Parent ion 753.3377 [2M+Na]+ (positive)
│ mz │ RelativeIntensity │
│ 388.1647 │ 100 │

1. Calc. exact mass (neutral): 365.1739
2. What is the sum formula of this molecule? C21H23N3O3
3. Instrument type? Bruker timsTOF Pro 2
4. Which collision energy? 40 eV
5. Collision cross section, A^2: 267.4
